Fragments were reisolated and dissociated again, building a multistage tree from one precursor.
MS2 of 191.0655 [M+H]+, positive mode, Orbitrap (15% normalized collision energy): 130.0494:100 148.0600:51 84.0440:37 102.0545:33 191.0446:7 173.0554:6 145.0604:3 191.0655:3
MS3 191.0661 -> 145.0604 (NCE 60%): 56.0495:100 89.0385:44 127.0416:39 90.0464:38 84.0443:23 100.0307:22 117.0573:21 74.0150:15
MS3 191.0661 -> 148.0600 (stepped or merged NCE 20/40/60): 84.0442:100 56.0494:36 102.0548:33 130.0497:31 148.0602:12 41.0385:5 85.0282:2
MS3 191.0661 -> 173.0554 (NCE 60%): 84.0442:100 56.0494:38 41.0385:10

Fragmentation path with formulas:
C6H11N2O5+ -(CH2O2)-> C5H9N2O3+
C6H11N2O5+ -(CHNO)-> C5H10NO4+
C6H11N2O5+ -(H2O)-> C6H9N2O4+
{"formula": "C6H10N2O5", "class": "Carboxylic acids and derivatives / Amino acids, peptides, and analogues", "smiles": "NC(=O)NC(CCC(=O)O)C(=O)O", "name": "Carglumic acid", "reported_from": "Homo sapiens, Caenorhabditis elegans"}
